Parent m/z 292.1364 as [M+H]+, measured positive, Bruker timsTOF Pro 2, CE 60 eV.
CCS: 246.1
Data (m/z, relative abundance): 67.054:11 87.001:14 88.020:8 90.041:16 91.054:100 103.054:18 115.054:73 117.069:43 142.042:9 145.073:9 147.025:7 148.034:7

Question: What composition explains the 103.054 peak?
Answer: C8H7+
Question: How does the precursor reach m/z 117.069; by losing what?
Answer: C7H13NO2S
Question: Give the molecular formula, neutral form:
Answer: C16H21NO2S
Question: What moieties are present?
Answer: amide, benzene ring
Question: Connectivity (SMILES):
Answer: O=C(CS(=O)CC=Cc1ccccc1)NC1CCCC1
